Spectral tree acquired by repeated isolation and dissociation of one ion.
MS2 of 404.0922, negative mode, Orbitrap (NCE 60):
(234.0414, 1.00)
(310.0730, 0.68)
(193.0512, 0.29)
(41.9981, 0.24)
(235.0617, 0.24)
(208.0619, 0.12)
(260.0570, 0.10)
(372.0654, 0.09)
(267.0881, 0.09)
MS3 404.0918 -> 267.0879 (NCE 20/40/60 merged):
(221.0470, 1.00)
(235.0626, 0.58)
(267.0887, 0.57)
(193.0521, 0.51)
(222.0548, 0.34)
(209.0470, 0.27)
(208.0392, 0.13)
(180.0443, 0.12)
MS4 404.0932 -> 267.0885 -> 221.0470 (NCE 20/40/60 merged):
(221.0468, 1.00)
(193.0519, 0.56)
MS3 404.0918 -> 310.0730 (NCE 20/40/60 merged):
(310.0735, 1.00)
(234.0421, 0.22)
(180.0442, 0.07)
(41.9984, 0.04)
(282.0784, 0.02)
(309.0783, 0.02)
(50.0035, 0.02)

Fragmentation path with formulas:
C21H15ClN5O2- -(C7H4ClN)-> C14H11N4O2- -(C2H6O)-> C12H5N4O-
C21H15ClN5O2- -(C3H7ClO)-> C18H8N5O-
1. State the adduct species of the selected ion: [M-H]-
2. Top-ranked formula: C21H16ClN5O2
3. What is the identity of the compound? 2-chloro-N-[3-cyano-1-(2-methoxyethyl)-1H-pyrrolo[2,3-b]quinoxalin-2-yl]benzamide
4. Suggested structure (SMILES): COCCn1c(NC(=O)c2ccccc2Cl)c(C#N)c2nc3ccccc3nc21
